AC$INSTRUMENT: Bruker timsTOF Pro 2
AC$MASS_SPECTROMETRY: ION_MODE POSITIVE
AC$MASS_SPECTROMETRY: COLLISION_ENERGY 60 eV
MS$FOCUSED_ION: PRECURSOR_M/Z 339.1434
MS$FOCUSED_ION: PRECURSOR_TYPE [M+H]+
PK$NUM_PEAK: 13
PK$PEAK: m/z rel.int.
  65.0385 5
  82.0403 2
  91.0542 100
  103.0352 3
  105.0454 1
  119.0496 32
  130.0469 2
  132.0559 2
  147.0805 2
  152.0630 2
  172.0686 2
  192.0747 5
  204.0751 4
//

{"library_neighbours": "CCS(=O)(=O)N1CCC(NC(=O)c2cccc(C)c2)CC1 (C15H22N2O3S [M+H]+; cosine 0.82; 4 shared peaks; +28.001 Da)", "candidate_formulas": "C16H17F3N4O (+2.0 ppm), C14H14N10O (+2.7 ppm), C21H22O2S (+6.1 ppm), C12H23ClF4N2O2 (-6.8 ppm); 57 CHNOPSFCl formulas within 10 ppm", "formula": "C16H17F3N4O", "fragments": "192.0747 C7H9F3N3+, 119.0496 C8H7O+, 91.0542 C7H7+", "smiles": "Cc1cccc(C(=O)NCc2nnc3n2CCC(C(F)(F)F)C3)c1"}
